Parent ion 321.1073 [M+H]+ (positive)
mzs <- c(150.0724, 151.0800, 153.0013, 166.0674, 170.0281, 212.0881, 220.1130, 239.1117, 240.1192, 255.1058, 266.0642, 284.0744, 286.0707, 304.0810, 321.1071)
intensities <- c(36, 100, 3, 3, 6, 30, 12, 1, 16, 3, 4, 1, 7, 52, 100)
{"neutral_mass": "320.0995", "candidate_formulas": "C16H17FN2O2S (+1.7 ppm), C9H17F4N4O2P (-7.8 ppm), C7H16F3N6O3P (+8.3 ppm), C10H18Cl2N8 (-9.8 ppm); 67 CHNOPSFCl formulas within 10 ppm", "formula": "C16H17FN2O2S", "precursor_ion": "C16H18FN2O2S+", "smiles": "NS(=O)(=O)c1ccccc1CN1CCCc2cccc(F)c21", "instrument": "Bruker timsTOF Pro 2", "collision_energy": "20 eV", "ccs": "163.1"}
